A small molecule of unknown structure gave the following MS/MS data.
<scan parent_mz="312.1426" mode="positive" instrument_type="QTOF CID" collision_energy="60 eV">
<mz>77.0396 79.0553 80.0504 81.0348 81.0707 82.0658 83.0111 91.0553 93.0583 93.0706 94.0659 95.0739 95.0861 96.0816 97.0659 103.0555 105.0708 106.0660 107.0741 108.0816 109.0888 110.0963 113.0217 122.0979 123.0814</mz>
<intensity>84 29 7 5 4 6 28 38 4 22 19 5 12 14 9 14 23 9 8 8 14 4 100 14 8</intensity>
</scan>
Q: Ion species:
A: [M+H]+
Q: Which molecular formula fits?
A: C13H20F3NO4
Q: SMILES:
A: O=C(CCOCC(F)(F)F)NC1CC(O)C12CCOCC2
